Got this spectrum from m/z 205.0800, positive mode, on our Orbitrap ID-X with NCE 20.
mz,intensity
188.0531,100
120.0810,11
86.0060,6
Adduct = [M+H]+
Formula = C11H12N2S
Precursor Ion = C11H13N2S+
Fragments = 188.0531 C11H10NS+, 120.0810 C8H10N+, 86.0060 C3H4NS+
Neutral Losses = H3N (ammonia) to 188.0531
Smiles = NC(Cc1ccccc1)c1nccs1
